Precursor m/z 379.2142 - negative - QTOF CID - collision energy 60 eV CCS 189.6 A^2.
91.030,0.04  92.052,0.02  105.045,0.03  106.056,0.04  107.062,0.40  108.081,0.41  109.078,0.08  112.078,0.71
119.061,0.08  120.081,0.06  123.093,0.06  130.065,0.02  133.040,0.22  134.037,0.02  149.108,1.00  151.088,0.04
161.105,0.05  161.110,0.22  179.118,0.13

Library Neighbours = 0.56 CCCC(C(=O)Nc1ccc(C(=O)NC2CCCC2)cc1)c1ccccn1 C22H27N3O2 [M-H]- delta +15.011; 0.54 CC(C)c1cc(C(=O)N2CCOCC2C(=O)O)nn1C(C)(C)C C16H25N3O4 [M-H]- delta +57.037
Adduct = [M-H]-
Neutral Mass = 380.2212
Candidate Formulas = C22H28N4O2 (+0.7 ppm), C14H32N6O4S (+2.4 ppm), C16H33ClN4O4 (+6.4 ppm); 42 CHNOPSFCl formulas within 10 ppm
Formula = C22H28N4O2
Smiles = CCN(Cc1ccc2[nH]ccc2c1)C(=O)C1CCOC1c1cnn(C(C)C)c1
